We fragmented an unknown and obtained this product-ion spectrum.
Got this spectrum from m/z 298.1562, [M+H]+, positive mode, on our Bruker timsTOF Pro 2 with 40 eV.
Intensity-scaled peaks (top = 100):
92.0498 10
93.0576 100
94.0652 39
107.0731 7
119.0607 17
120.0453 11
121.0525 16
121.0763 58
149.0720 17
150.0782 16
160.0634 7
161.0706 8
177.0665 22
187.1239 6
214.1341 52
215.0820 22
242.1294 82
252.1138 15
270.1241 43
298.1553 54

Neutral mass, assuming [M+H]+: 298.1562 - 1.0073 = 297.1489 Da.
22 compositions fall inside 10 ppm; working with C17H19N3O2 (+4.0 ppm; RDBE 10).
How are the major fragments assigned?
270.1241 C15H16N3O2+, loss of ethylene (C2H4)
242.1294 C14H16N3O+, loss of C3H4O
214.1341 C13H16N3+, loss of C4H4O2
121.0763 C7H9N2+, loss of C10H11NO2
93.0576 C6H7N+, loss of C11H13N2O2
Bond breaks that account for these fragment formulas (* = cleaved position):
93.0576 *c1ccnc(C)c1
Our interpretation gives 5-[2-(2-methylpyridin-4-yl)-1,3-oxazole-4-carbonyl]-5-azaspiro[3.4]octane (C17H19N3O2): N1(C(=O)c2coc(-c3ccnc(C)c3)n2)CCCC12CCC2
